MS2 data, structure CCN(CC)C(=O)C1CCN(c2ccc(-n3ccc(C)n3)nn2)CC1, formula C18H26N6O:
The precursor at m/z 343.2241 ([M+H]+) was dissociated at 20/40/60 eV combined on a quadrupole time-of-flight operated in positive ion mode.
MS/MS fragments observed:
m/z 343.2249 ; intensité 100 | 188.0937 ; intensité 60 | 270.1352 ; intensité 32 | 242.1403 ; intensité 31 | 214.1092 ; intensité 13 | 79.0294 ; intensité 6 | 106.0408 ; intensité 5 | 240.1247 ; intensité 4 | 176.0934 ; intensité 3 | 168.1391 ; intensité 3 | 74.0969 ; intensité 3 | 252.1242 ; intensité 3 | 146.0719 ; intensité 3 | 83.0606 ; intensité 3 | 200.0939 ; intensité 3 | 147.0696 ; intensité 2 | 241.1310 ; intensité 2.
CCS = 187.7
